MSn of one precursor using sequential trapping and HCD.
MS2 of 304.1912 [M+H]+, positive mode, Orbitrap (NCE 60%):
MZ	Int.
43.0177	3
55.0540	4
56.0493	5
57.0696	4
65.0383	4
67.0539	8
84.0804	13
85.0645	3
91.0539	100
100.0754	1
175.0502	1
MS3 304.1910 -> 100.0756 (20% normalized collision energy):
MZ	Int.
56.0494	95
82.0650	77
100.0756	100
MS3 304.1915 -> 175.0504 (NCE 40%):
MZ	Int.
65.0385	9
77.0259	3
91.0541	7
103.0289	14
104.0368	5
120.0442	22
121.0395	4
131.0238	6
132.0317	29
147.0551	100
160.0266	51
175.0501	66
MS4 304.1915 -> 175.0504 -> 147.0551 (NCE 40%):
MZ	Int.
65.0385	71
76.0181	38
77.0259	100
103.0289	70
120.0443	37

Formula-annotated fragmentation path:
C18H26NO3+ -(C13H16O2)-> C5H10NO+
- Which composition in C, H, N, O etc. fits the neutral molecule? C18H25NO3
- Which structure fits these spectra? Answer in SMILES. O=C(C1CCCOC1)N1CCC(OCc2ccccc2)CC1
